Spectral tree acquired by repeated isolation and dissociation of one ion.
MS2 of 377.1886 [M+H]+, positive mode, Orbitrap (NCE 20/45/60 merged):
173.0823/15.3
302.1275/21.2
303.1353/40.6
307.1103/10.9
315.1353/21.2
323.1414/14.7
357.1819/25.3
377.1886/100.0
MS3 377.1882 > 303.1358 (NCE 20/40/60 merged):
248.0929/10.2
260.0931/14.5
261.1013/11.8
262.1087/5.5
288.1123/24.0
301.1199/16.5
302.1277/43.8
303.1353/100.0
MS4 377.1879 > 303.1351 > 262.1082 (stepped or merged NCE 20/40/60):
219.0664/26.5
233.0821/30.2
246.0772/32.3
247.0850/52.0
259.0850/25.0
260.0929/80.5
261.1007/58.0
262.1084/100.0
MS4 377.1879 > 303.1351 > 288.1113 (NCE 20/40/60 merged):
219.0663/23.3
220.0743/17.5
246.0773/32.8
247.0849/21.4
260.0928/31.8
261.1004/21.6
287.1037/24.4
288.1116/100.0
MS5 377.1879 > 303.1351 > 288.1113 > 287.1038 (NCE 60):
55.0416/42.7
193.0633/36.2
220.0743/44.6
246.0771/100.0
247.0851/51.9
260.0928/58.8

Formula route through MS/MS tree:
C21H22FN6+ -(C4H7F)-> C17H15N6+ -(C2H3N)-> C15H12N5+
C21H22FN6+ -(C4H7F)-> C17H15N6+ -(CH3)-> C16H12N6+ -(H)-> C16H11N6+
Based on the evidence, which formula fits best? C21H21FN6. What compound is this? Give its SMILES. Cc1c(F)c(Nc2ccc(-c3cn(C)cn3)cn2)cc2c1ncn2CC1CC1.
